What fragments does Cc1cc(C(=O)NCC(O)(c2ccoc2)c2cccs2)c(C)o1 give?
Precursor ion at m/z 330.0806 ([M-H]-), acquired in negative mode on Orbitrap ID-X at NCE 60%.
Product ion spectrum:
ProductMz abundance
-------------------
  41.0028         4
  41.9980         4
  67.0184        18
  69.0340         7
  82.9955        37
  94.0293        11
  95.0497        10
  96.0450        26
  97.0289        11
 122.0242         7
 124.0398       100
 148.0398        21
 160.0395         5
 161.0473         5
 175.0632         5
 203.0580         7
